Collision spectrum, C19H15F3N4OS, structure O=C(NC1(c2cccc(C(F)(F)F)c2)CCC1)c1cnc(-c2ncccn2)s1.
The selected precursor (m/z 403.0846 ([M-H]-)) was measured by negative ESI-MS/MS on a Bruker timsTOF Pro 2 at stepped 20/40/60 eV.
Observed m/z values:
162.0134 [100] C7H4N3S-; 375.0539 [49] C17H10F3N4OS-; 403.0856 [31] C19H14F3N4OS-
